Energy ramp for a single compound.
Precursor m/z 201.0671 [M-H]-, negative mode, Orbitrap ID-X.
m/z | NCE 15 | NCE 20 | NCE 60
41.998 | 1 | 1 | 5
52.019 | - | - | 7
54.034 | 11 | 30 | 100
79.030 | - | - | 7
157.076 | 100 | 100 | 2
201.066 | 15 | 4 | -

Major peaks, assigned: 157.076 C10H9N2-
Top-ranked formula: C11H10N2O2
What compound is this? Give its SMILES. Cc1c(-c2ccccc2)n[nH]c1C(=O)O
